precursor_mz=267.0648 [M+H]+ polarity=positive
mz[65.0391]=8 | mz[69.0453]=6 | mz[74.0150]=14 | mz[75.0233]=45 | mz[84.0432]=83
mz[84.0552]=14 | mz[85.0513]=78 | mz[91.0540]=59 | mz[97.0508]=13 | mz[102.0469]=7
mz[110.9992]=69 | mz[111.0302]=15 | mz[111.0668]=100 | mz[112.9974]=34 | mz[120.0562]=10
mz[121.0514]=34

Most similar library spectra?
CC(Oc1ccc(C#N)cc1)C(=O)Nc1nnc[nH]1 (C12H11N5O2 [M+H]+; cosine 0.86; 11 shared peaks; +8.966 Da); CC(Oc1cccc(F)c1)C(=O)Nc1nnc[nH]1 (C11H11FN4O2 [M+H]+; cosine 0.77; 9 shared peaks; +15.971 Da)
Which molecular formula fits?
C11H11ClN4O2
Q: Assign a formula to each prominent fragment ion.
111.0668 C4H7N4+; 110.9992 C6H4Cl+; 91.0540 C7H7+; 85.0513 C2H5N4+; 75.0233 C6H3+
Which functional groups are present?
amide; benzene ring; aryl chloride
What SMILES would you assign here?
CC(Oc1cccc(Cl)c1)C(=O)Nc1nnc[nH]1
Which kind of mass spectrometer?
Bruker timsTOF Pro 2
Which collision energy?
60 eV
CCS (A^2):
166.1
